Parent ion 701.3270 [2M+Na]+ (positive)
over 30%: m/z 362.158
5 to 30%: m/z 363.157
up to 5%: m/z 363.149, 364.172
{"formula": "C18H21N5O2", "instrument": "Bruker timsTOF Pro 2", "collision_energy": "20 eV", "ccs": "268.0"}
